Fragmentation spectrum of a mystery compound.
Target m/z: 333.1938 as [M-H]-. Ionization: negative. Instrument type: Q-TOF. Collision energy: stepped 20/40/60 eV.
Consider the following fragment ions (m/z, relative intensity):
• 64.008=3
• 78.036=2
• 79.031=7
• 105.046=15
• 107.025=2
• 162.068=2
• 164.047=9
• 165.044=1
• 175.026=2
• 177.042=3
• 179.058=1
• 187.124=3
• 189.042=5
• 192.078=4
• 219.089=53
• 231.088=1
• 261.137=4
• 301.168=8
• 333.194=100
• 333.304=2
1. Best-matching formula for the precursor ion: C17H25N4O3-
2. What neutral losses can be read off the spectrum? CH4O (methanol) to 301.168
3. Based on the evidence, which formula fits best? C17H26N4O3
4. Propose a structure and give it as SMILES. C1(OC)C(C)C(Nc2c(C#N)c(=O)n(C)c(=O)n2C)C1(CC)CC
